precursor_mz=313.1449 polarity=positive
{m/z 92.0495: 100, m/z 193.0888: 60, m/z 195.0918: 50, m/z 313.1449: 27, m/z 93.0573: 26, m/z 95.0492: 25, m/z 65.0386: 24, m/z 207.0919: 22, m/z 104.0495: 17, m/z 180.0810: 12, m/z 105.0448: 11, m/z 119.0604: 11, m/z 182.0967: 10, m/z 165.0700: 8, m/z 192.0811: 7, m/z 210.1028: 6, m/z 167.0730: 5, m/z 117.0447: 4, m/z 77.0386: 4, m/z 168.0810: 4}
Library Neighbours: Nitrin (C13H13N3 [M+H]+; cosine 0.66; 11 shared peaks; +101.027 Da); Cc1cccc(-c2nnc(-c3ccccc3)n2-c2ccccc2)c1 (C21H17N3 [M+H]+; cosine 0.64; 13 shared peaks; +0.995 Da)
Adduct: [M+H]+
Candidate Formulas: C20H16N4 (+0.4 ppm), C12H20N6O2S (+2.5 ppm), C10H25N4O3PS (-2.8 ppm), C11H22ClFN4O3 (+3.8 ppm); 19 CHNOPSFCl formulas within 5 ppm
Formula: C20H16N4
Fragments: 195.0918 C13H11N2+, 93.0573 C6H7N+, 92.0495 C6H6N+
Diagnostic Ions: 77.0386 = phenyl
Smiles: c1ccc(N2N=C3N(c4ccccc4)C2N3c2ccccc2)cc1
Instrument: Orbitrap ID-X
Collision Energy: 60% (normalized)
